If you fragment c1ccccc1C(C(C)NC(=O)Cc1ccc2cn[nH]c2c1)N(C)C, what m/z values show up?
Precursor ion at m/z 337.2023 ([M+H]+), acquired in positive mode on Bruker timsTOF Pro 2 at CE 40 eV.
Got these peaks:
#m/z | height
115.055 | 4
117.071 | 17
131.061 | 33
134.097 | 100
Ion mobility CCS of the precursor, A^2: 181.3
